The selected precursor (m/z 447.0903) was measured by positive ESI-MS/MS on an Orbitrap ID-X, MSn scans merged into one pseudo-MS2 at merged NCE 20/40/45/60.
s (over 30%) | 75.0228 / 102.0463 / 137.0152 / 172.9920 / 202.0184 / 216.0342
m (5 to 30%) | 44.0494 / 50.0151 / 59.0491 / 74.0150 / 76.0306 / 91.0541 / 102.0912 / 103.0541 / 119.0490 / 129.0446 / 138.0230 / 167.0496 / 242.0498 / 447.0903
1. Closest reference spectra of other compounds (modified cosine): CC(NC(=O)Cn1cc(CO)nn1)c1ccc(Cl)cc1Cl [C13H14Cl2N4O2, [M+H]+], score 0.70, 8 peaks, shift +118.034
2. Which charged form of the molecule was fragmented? [M+H]+
3. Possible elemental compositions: C19H24Cl2N2O4S (-0.8 ppm), C14H23O14P (+1.1 ppm), C12H18Cl2F6N6O (+1.5 ppm), C17H22N2O8S2 (+2.8 ppm); 188 CHNOPSFCl formulas within 5 ppm
4. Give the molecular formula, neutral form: C19H24Cl2N2O4S
5. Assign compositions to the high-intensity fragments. 216.0342 C10H12Cl2N+; 202.0184 C9H10Cl2N+; 172.9920 C8H7Cl2+; 137.0152 C8H6Cl+; 102.0463 C8H6+
6. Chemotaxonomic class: Benzene and substituted derivatives / Sulfanilides
7. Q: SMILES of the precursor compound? CN(CCc1ccc(Cl)c(Cl)c1)CC(O)COc1ccc(NS(C)(=O)=O)cc1
